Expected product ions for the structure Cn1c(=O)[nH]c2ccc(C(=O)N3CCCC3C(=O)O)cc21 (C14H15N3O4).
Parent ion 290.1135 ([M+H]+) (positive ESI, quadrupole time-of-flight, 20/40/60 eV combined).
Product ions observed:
- +++, >30%: 175.051 [C9H7N2O2+],147.056 [C8H7N2O+]
- ++, 5-30%: 119.061 [C7H7N2+],92.050
CCS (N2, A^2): 168.1
